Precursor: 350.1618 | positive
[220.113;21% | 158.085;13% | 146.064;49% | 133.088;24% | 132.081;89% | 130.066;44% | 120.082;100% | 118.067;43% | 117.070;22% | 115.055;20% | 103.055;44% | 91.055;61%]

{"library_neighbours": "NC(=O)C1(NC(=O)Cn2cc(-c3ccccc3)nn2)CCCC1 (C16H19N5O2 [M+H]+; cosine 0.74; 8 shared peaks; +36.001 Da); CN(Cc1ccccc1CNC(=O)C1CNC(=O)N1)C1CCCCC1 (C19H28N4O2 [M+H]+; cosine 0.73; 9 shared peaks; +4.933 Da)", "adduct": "[M+H]+", "neutral_mass": "349.1539", "formula": "C19H19N5O2", "rdbe": "13", "smiles": "c1ccc(-c2cn(CC(=O)NC(Cc3ccccc3)C(N)=O)nn2)cc1", "instrument": "Bruker timsTOF Pro 2", "collision_energy": "40 eV", "ccs": "187.5"}
